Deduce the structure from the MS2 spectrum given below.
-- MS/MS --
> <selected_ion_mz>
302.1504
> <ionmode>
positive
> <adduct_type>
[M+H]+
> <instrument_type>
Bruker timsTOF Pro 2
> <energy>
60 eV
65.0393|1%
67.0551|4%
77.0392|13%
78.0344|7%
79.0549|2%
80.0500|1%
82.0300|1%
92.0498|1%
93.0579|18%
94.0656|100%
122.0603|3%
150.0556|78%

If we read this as [M+H]+, the neutral should be 302.1504 - 1.0073 = 301.1431 Da.
The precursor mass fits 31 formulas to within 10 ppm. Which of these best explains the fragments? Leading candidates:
C9H19N9OS -0.7 ppm, 100%
C16H19N3O3 +1.6 ppm, 100%
C13H20FN3O4 -2.2 ppm, 100%
C14H24NO4P -3.9 ppm, 100%
C11H20ClN7O +4.4 ppm, 100%
Result: C16H19N3O3 (+1.6 ppm, RDBE 9). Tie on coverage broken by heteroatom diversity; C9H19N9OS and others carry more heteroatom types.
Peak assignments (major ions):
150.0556 C8H8NO2+, loss of C8H12N2O
94.0656 C6H8N+, loss of C10H12N2O3
93.0579 C6H7N+, loss of C10H13N2O3
78.0344 C5H4N+, loss of C11H16N2O3
The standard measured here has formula C16H19N3O3 and structure Cc1cc(C)c(C(=O)NCc2noc3c2CCCC3)c(=O)[nH]1.
